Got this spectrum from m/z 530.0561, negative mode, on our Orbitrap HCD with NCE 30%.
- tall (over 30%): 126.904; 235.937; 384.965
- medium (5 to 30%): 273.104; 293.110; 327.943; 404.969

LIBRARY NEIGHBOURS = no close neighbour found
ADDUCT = [M-H]-
NEUTRAL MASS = 531.0631
FORMULA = C21H21F3IN3O2
FRAGMENTS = 384.965 C14H8F2IN2O-; 327.943 C12H5F2IN-; 273.104 C15H14FN2O2-; 235.937 C6H4FIN-
CLASS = Benzene and substituted derivatives / Benzoic acids and derivatives
GROUPS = amide; alcohol; secondary amine; aniline nitrogen; benzene ring; piperidine; aryl fluoride
SMILES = O=C(c1ccc(F)c(F)c1Nc1ccc(I)cc1F)N1CC(O)(C2CCCCN2)C1
NAME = Cobimetinib
